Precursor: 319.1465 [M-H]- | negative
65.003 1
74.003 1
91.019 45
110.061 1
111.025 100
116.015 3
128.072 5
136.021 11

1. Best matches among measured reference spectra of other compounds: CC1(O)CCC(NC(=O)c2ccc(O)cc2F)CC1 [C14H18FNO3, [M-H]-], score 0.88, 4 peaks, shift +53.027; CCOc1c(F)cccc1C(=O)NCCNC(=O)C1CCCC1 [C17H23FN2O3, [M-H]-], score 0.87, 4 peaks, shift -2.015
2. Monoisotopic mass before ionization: 320.1536
3. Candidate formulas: C17H21FN2O3 (+0.5 ppm), C14H26Cl2N4 (+1.0 ppm), C12H22ClFN6O (+3.2 ppm), C11H22FN6O2P (+3.7 ppm), C15H20F4N2O (+8.1 ppm); 33 CHNOPSFCl formulas within 10 ppm
4. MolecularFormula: C17H21FN2O3
5. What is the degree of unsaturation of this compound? 8
6. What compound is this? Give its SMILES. O=C(NC1(C(=O)NCC2CC2)CCCC1)c1c(O)cccc1F
7. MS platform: Bruker timsTOF Pro 2
8. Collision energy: 60 eV
9. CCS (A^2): 175.0
